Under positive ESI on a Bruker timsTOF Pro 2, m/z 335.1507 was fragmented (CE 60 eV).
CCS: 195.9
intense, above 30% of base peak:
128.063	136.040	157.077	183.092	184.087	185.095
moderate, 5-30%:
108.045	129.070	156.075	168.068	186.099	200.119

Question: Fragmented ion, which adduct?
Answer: [M+H]+
Question: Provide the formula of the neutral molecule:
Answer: C19H18N4O2
Question: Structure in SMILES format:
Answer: Cc1ccc(C(=O)NC(C)c2ccc(-c3cncnc3)cc2)c(=O)[nH]1
Question: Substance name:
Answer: 6-methyl-2-oxo-N-{1-[4-(pyrimidin-5-yl)phenyl]ethyl}-1,2-dihydropyridine-3-carboxamide
